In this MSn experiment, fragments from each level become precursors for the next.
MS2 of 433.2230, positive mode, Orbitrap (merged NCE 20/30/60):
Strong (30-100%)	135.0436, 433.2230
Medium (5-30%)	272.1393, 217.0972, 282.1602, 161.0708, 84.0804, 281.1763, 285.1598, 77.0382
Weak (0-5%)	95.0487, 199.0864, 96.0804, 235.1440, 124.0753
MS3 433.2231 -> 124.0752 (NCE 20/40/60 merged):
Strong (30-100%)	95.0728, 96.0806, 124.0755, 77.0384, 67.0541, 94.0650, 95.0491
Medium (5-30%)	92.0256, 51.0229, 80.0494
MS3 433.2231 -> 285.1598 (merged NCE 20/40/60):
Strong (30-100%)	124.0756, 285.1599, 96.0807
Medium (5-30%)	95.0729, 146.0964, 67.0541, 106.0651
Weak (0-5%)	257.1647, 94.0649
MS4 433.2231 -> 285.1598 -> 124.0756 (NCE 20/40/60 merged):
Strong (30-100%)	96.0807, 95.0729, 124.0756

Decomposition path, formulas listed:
C25H29N4O3+ -(C18H19N3O2)-> C7H10NO+
adduct: [M+H]+
formula: C25H28N4O3
smiles: COc1ccccc1C(=O)NC1CCN(C(=O)c2cc(-c3ccc(C)cc3C)n[nH]2)CC1
